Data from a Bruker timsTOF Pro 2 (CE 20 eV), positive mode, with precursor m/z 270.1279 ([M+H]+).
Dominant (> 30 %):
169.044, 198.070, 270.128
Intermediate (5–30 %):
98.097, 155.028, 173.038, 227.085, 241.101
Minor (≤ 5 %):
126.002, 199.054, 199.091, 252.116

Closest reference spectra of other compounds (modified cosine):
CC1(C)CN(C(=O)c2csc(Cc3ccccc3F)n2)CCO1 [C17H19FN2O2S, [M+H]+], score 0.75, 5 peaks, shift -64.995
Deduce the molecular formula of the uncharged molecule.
C12H19N3O2S
What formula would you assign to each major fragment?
252.116 C12H18N3OS+, 241.101 C11H17N2O2S+, 227.085 C10H15N2O2S+, 199.054 C8H11N2O2S+, 198.070 C8H12N3OS+, 169.044 C7H9N2OS+, 155.028 C6H7N2OS+, 98.097 C6H12N+
Annotation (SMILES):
CC1(C)CN(C(=O)c2csc(CCN)n2)CCO1
